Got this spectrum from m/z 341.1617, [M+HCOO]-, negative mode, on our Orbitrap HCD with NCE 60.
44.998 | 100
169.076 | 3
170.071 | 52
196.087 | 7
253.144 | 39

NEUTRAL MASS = 296.1637
CANDIDATE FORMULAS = C17H20N4O (-0.7 ppm), C9H22ClFN8 (-1.7 ppm), C14H29FOS2 (-3.0 ppm), C12H20F4N4 (+3.7 ppm), C14H26F2O2S (+4.5 ppm); 11 CHNOPSFCl formulas within 5 ppm
FORMULA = C17H20N4O
SMILES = c1c(NC2CCN(C(C)=O)CC2)ncnc1-c1ccccc1
